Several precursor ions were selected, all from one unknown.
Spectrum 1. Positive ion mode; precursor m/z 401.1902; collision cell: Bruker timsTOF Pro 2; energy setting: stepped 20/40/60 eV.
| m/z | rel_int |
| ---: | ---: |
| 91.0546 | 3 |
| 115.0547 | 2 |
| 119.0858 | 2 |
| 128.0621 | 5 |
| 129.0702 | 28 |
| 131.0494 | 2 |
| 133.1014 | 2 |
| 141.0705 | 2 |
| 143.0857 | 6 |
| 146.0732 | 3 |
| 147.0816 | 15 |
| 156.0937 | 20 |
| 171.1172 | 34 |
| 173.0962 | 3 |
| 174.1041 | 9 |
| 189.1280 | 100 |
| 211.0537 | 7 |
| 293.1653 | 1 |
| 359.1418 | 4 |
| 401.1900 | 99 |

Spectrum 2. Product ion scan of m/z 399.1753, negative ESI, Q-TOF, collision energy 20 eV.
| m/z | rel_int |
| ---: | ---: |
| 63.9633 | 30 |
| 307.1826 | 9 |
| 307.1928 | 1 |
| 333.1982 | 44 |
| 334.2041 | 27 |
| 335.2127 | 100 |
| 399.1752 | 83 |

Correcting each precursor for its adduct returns 400.1829 from 401.1902 as [M+H]+, 400.1826 from 399.1753 as [M-H]-.
formula: C22H28N2O3S
fragments: from the [M+H]+ precursor, 189.1280 C13H17O+; 171.1172 C13H15+; 156.0937 C12H12+; 147.0816 C10H11O+; 129.0702 C10H9+
smiles: CC(C)c1ccc(C(=O)Nc2ccc(N3CCCS3(=O)=O)cc2)c(C(C)C)c1
